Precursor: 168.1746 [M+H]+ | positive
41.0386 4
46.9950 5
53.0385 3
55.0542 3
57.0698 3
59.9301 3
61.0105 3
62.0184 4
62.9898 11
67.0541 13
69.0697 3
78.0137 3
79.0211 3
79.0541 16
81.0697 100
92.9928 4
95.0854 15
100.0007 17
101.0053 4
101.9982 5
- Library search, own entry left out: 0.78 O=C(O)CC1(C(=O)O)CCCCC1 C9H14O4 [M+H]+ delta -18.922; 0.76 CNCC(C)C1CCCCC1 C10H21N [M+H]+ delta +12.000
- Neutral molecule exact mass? 167.1674
- Neutral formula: C11H21N
- PRECURSOR_FORMULA: C11H22N+
- Motif-indicating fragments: 57.0698 = butyl cation
- What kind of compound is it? Prenol lipids / Monoterpenoids
- Functional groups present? secondary amine
- Please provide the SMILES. CNC1(C)C2CCC(C2)C1(C)C
- Any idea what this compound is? N,2,3,3-tetramethylbicyclo[2.2.1]heptan-2-amine
- MS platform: Orbitrap ID-X
- Collision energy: NCE 60
